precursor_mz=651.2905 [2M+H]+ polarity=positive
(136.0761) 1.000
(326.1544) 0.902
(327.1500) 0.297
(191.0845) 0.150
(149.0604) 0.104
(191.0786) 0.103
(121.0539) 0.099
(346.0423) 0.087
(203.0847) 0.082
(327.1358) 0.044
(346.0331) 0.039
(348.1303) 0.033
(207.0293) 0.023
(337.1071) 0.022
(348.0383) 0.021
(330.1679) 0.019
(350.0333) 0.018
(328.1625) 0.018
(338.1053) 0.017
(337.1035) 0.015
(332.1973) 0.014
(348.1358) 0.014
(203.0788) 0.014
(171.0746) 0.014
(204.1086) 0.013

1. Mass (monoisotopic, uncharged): 325.1426
2. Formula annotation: C18H19N3O3
3. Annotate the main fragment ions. 136.0761 C8H10NO+, 121.0539 C7H7NO+
4. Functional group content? methoxy; aniline nitrogen; benzene ring
5. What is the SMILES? CCOc1ccc(-c2nnc(CNc3ccccc3OC)o2)cc1
6. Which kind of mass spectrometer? Bruker timsTOF Pro 2
7. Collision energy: 20/40/60 eV combined
